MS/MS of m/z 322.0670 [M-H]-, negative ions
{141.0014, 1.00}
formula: C14H14FN3O3S
smiles: Cc1[nH]nc(C(=O)NC2CCS(=O)(=O)c3ccccc32)c1F
name: N-(1,1-dioxo-3,4-dihydro-2H-1lambda6-benzothiopyran-4-yl)-4-fluoro-5-methyl-1H-pyrazole-3-carboxamide
instrument: Bruker timsTOF Pro 2
collision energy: 40 eV
ccs: 180.9
